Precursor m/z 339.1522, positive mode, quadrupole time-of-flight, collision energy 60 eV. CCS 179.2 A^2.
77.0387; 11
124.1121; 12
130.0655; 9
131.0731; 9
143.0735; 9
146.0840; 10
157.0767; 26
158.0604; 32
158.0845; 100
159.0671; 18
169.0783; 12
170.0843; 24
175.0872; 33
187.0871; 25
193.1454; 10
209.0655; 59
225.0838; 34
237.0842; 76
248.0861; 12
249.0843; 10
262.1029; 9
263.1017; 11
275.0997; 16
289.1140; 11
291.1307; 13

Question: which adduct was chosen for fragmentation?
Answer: [M+H]+
Question: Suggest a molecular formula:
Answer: C17H20F2N2O3
Question: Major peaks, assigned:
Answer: 275.0997 C15H13F2N2O+, 237.0842 C12H11F2N2O+, 225.0838 C11H11F2N2O+, 209.0655 C11H9F2NO+, 187.0871 C11H11N2O+, 170.0843 C11H10N2+, 159.0671 C10H9NO+, 158.0604 C10H8NO+
Question: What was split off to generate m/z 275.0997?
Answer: C2H8O2
Question: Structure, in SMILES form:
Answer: Cc1cc(NCC2(O)CCOCC2)c2cc(OC(F)F)ccc2n1
